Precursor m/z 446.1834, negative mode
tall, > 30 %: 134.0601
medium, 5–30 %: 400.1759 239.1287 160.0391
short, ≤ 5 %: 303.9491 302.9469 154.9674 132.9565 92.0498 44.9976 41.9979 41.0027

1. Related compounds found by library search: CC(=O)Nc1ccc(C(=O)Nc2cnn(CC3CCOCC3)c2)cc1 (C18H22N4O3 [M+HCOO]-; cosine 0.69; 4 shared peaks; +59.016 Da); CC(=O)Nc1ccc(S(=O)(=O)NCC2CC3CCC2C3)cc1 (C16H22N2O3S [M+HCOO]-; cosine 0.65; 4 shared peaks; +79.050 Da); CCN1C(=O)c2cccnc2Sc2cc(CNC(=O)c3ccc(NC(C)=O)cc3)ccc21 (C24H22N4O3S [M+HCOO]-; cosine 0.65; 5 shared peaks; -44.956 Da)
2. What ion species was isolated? [M+HCOO]-
3. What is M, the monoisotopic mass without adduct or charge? 401.1852
4. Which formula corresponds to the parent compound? C23H23N5O2
5. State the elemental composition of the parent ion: C24H24N5O4-
6. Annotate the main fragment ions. 400.1759 C23H22N5O2-
7. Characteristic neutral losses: CH2O2 (formic acid from the adduct) to 400.1759
8. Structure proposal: CC(=O)c1cccc(NC(=O)Nc2cccc(-c3ccc(N4CCCC4)nn3)c2)c1
9. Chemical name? 3-(3-ACETYLPHENYL)-1-{3-[6-(PYRROLIDIN-1-YL)PYRIDAZIN-3-YL]PHENYL}UREA
10. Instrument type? Orbitrap ID-X
11. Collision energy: NCE 15/20/60 merged
